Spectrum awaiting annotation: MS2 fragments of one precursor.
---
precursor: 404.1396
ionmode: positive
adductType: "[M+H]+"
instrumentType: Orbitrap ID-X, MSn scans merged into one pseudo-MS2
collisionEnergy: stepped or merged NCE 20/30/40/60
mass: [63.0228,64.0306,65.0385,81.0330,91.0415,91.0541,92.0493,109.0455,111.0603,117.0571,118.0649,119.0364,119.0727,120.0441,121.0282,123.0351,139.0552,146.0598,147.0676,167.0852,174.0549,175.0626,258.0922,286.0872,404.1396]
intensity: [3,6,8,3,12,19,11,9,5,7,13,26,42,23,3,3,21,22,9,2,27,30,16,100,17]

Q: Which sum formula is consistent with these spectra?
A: C23H18FN3O3
Q: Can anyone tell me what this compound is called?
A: 2-(2-fluorophenoxy)-N-[4-(3-phenyl-1,2,4-oxadiazol-5-yl)phenyl]propanamide
Q: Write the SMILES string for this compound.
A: c1(-c2noc(-c3ccc(NC(=O)C(C)Oc4ccccc4F)cc3)n2)ccccc1
